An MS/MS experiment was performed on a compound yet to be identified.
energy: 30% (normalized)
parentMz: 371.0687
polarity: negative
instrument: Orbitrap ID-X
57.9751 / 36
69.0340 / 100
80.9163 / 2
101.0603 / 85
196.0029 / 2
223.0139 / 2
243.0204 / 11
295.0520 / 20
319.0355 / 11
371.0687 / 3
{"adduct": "[M-H]-", "formula": "C16H15F3N2O3S", "groups": "ester, amide, methoxy, benzene ring, thiazole, aryl fluoride", "smiles": "CCC(C(=O)Nc1nc(-c2c(F)cc(F)cc2F)c(C)s1)C(=O)OC"}
